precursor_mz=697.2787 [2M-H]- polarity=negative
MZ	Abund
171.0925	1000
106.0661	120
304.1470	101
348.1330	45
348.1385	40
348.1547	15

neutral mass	349.1426
formula	C20H19N3O3
fragments	304.1470 C19H18N3O-; 171.0925 C11H11N2-; 106.0661 C7H8N-
groups	carboxylic acid; amide; benzene ring; pyrazole
smiles	Cc1cccc(-n2ncc(C(=O)Nc3cccc(C(=O)O)c3C)c2C)c1
instrument	Bruker timsTOF Pro 2
collision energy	60 eV
ccs	261.2
